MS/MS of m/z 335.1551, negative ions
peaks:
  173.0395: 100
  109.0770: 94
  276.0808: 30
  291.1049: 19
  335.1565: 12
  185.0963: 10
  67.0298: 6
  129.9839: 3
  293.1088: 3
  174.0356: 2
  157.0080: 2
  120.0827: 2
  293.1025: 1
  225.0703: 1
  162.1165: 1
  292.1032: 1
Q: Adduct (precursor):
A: [M-H]-
Q: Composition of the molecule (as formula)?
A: C16H24N4O2S
Q: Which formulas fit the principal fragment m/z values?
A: 291.1049 C14H17N3O2S-, 276.0808 C13H14N3O2S-, 129.9839 C3H2N2O2S-, 109.0770 C6H9N2-, 67.0298 C3H3N2-
Q: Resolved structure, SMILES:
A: Cc1ccc(CN(C)C)cc1NS(=O)(=O)c1cnn(C(C)C)c1
Q: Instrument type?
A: Bruker timsTOF Pro 2
Q: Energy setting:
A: 40 eV
Q: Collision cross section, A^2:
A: 183.3
